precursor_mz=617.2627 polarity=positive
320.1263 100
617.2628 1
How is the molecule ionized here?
[2M+Na]+
Based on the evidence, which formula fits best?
C18H19NO3
Q: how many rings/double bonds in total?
10
Instrument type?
Bruker timsTOF Pro 2
Which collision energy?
20 eV
CCS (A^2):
252.3
